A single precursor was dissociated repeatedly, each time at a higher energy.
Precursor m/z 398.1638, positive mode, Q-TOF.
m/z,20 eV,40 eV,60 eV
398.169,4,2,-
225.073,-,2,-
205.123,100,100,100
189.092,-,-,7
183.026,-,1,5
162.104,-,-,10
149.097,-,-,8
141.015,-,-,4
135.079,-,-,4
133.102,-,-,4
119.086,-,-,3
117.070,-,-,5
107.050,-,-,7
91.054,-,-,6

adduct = [M+H]+
fragments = 205.123 C13H17O2+
formula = C19H27NO6S
smiles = CC(C)c1cc(C(=O)OCC(=O)NC2CCS(=O)(=O)C2)c(O)c(C(C)C)c1
name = [(1,1-dioxo-1lambda6-thiolan-3-yl)carbamoyl]methyl 2-hydroxy-3,5-bis(propan-2-yl)benzoate
